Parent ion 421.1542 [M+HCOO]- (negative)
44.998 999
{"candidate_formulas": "C21H20F4N2 (-0.7 ppm), C15H28ClF3N2OS (-0.8 ppm), C18H24N4O3S (-2.4 ppm), C14H20N10OS (+4.7 ppm); 50 CHNOPSFCl formulas within 5 ppm", "formula": "C18H24N4O3S", "smiles": "Cn1cnc(S(=O)(=O)N2CCC(C(=O)NCCc3ccccc3)CC2)c1", "name": "1-[(1-methyl-1H-imidazol-4-yl)sulfonyl]-N-(2-phenylethyl)piperidine-4-carboxamide", "instrument": "Orbitrap ID-X", "collision_energy": "NCE 20"}
